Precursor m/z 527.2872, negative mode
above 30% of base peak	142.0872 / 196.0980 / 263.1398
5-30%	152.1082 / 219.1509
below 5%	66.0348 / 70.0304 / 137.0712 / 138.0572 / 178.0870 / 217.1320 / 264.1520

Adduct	[2M-H]-
Formula	C14H20N2O3
Smiles	OC(=O)C1CCC(NC(=O)CCn2cccc2)CC1
Name	4-[3-(1H-pyrrol-1-yl)propanamido]cyclohexane-1-carboxylic acid
Instrument	Bruker timsTOF Pro 2
Collision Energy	60 eV
Ccs	231.3
